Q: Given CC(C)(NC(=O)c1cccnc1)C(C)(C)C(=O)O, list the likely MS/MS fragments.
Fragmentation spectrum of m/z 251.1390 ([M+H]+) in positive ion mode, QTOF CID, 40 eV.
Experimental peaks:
data <- data.frame(MZ = c(78.0343, 79.0418, 80.0501, 96.0448, 106.0293, 123.0558, 148.0639, 163.0875),
  h = c(13, 6, 29, 5, 11, 100, 7, 12),
  label = c("C5H4N+", "C5H5N+", "C5H6N+", NA, "C6H4NO+", "C6H7N2O+", "C8H8N2O+", "C9H11N2O+"))
Collision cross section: 162.3
